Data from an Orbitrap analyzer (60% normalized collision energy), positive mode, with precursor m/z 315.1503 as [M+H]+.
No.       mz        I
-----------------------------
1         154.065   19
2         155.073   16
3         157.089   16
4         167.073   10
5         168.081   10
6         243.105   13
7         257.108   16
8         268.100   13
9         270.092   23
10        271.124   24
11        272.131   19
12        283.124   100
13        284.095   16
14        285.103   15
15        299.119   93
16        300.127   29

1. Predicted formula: C21H18N2O
2. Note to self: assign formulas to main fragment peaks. 300.127 C20H16N2O+; 299.119 C20H15N2O+; 283.124 C20H15N2+
3. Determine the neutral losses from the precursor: CH3 (a methyl radical) to 300.127
4. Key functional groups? lactam, aniline nitrogen, benzene ring
5. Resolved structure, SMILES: c1ccc2c(c1)NC(=O)C2=Cc1ccc(N(C)C)c2ccccc12
6. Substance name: MAZ51
